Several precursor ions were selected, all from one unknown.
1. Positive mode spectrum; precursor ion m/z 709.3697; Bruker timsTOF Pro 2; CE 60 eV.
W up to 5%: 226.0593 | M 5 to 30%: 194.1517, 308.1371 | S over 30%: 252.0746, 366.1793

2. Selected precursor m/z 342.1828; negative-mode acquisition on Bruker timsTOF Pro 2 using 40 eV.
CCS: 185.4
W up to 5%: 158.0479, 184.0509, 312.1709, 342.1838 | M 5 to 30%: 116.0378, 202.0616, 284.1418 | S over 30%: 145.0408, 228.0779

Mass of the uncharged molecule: 343.1902 from 709.3697 as [2M+Na]+, 343.1901 from 342.1828 as [M-H]-.
formula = C19H25N3O3
fragments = from the [2M+Na]+ precursor, 366.1793 C19H25N3NaO3+, 308.1371 C16H19N3NaO2+, 252.0746 C12H11N3NaO2+, 226.0593 C10H9N3NaO2+, 194.1517 C10H21NNaO+
smiles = CCC1(CC)C(OC)CC1N(C)C(=O)c1n[nH]c2ccccc2c1=O
name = N-(2,2-diethyl-3-methoxycyclobutyl)-N-methyl-4-oxo-1,4-dihydrocinnoline-3-carboxamide
